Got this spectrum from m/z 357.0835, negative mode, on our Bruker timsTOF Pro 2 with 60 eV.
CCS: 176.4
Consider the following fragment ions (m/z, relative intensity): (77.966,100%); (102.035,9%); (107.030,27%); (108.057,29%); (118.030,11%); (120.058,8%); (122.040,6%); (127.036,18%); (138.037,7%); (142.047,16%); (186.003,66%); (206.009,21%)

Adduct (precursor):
[M-H]-
Neutral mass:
358.0911
Formula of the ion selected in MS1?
C14H15F2N4O3S-
Assigned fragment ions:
206.009 C7H6F2NO2S-; 186.003 C7H5FNO2S-; 127.036 C7H5F2-; 108.057 C5H6N3-; 107.030 C7H4F-; 77.966 NO2S-
What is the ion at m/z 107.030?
C7H4F-
Mass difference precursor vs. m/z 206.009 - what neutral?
C7H9N3O
Formula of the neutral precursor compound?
C14H16F2N4O3S
Compute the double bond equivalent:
8
Substructures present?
sulfonamide, benzene ring, aryl fluoride
Propose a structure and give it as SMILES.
Cc1cc(S(=O)(=O)NCC2CCOC2c2ncn[nH]2)c(F)cc1F
